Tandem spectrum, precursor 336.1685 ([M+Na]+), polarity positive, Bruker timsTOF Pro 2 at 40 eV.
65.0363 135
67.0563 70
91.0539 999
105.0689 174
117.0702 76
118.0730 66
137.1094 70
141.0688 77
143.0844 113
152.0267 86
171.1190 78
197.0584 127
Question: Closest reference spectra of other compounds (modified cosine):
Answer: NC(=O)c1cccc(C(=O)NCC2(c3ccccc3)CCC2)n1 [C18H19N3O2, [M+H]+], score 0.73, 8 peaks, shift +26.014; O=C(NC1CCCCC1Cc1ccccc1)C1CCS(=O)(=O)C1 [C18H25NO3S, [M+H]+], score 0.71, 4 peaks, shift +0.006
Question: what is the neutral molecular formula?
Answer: C18H23N3O2
Question: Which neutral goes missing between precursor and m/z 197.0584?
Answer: C7H13N3
Question: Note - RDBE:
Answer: 9
Question: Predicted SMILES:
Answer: Cc1ccc2c(c1)OC(C)CN2C(=O)c1cc(CC(C)C)n[nH]1
Question: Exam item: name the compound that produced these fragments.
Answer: 2,7-dimethyl-4-[3-(2-methylpropyl)-1H-pyrazole-5-carbonyl]-3,4-dihydro-2H-1,4-benzoxazine
